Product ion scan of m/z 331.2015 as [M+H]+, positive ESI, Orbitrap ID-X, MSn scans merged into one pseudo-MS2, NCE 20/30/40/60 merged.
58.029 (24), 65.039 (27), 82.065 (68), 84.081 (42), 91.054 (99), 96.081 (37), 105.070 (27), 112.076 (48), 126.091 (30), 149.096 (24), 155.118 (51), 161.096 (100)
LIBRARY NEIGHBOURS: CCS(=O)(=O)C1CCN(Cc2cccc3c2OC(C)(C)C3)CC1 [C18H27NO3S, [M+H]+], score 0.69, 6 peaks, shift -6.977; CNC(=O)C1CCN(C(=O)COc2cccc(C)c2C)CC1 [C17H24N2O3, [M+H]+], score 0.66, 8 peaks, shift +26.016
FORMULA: C19H26N2O3
FRAGMENTS: 161.096 C11H13O+; 155.118 C8H15N2O+; 112.076 C6H10NO+; 91.054 C7H7+; 82.065 C5H8N+
SMILES: CNC(=O)C1CCN(C(=O)COc2ccc3c(c2)CCCC3)CC1
